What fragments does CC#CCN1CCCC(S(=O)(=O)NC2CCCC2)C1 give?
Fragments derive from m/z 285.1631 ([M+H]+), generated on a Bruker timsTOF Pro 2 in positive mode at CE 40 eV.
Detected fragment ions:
abundant, over 30%: [82.066, 84.081, 122.097, 136.113]
less abundant, 5 to 30%: [70.066, 83.073, 94.066, 108.082]
Ion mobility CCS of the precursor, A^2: 173.1
